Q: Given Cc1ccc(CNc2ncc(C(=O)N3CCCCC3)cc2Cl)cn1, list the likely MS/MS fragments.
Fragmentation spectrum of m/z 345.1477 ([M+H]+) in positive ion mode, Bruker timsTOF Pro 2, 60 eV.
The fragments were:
1) moz: 196.087 | I: 3
2) moz: 155.002 | I: 12
3) moz: 127.006 | I: 8
4) moz: 107.073 | I: 44
5) moz: 106.066 | I: 100
6) moz: 99.996 | I: 2
7) moz: 94.066 | I: 3
8) moz: 92.050 | I: 7
9) moz: 79.055 | I: 14
10) moz: 77.039 | I: 23
Collision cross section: 193.9
